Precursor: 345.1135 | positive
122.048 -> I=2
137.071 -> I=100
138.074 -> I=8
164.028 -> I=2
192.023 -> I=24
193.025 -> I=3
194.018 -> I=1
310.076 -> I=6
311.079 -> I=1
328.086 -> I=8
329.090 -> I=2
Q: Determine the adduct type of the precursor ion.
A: [M+H]+
Q: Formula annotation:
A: C15H16N6O2S
Q: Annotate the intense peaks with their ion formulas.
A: 328.086 C15H14N5O2S+, 310.076 C15H12N5OS+, 192.023 C8H6N3OS+, 137.071 C7H9N2O+
Q: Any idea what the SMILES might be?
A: CC(C)c1cc(C(=O)Nc2nc(-c3c[nH]c(C(N)=O)c3)cs2)n[nH]1
Q: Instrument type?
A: Bruker timsTOF Pro 2
Q: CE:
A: 40 eV
Q: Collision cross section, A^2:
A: 188.9
